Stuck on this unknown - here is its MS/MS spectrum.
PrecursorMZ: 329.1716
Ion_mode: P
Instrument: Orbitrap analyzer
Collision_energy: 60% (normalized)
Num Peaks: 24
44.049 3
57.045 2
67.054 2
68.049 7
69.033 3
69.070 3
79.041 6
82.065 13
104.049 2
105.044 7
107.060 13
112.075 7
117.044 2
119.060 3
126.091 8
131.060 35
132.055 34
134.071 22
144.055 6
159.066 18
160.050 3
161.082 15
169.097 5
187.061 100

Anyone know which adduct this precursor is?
[M+H]+
Deduce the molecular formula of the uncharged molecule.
C16H20N6O2
What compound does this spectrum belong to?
3-[2-(1-methyl-5-oxopyrrolidin-3-yl)ethyl]-1-[1-(pyridin-4-yl)-1H-pyrazol-4-yl]urea
Translate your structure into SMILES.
N1(C)CC(CCNC(=O)Nc2cnn(-c3ccncc3)c2)CC1=O
